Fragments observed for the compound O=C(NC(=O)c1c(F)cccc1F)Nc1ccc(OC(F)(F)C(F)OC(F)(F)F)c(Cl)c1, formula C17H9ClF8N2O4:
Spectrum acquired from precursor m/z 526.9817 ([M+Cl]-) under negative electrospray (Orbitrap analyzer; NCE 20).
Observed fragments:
<peaks>
<ion mz="41.9983" intensity="3" ion="CNO-"/>
<ion mz="84.9906" intensity="2" ion="CF3O-"/>
<ion mz="112.9856" intensity="22" ion="C2F3O2-"/>
<ion mz="156.0266" intensity="19" ion="C7H4F2NO-"/>
<ion mz="162.9826" intensity="5" ion="C3F5O2-"/>
<ion mz="208.9904" intensity="6"/>
<ion mz="252.9800" intensity="9"/>
<ion mz="305.0125" intensity="29"/>
<ion mz="307.9910" intensity="5"/>
<ion mz="332.9862" intensity="3"/>
<ion mz="470.9973" intensity="100" ion="C17H7ClF7N2O4-"/>
<ion mz="491.0032" intensity="46" ion="C17H8ClF8N2O4-"/>
</peaks>
